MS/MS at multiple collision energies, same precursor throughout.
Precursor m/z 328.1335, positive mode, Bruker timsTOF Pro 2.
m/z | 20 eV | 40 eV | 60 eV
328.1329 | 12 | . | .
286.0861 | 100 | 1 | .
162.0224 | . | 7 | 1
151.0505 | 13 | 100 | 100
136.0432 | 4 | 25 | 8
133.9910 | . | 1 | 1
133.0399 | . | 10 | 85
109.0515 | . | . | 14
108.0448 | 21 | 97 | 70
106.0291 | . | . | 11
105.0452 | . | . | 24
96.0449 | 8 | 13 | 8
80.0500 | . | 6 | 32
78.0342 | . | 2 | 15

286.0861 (C11H16N3O4S+) dominates at low energy and 151.0505 (C7H7N2O2+) at high energy.
Question: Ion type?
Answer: [M+H]+
Question: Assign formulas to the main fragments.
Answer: 286.0861 C11H16N3O4S+; 151.0505 C7H7N2O2+; 136.0432 C4H10NO2S+; 133.0399 C7H5N2O+; 108.0448 C6H6NO+; 106.0291 C6H4NO+; 105.0452 C6H5N2+; 96.0449 C5H6NO+
Question: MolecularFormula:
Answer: C14H21N3O4S
Question: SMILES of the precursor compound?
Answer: CC(C)Oc1ccc(CNC(=O)N2CCS(=O)(=O)CC2)cn1
